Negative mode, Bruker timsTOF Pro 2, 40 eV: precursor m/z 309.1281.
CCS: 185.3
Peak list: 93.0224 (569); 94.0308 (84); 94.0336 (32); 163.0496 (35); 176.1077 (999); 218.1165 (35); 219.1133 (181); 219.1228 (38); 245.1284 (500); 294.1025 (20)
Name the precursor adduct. [M-H]-. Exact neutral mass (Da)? 310.1351. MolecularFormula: C15H22N2O3S. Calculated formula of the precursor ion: C15H21N2O3S-. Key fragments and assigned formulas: 245.1284 C14H17N2O2-; 219.1133 C12H15N2O2-; 218.1165 C13H16NO2-; 176.1077 C11H14NO-; 163.0496 C8H7N2O2-; 94.0336 C2H8NOS-; 94.0308 C5H4NO-; 93.0224 C5H3NO-. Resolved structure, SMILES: CS(=O)CCNC(=O)c1ccnc(OC2CCCCC2)c1. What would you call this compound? 2-(cyclohexyloxy)-N-(2-methanesulfinylethyl)pyridine-4-carboxamide.
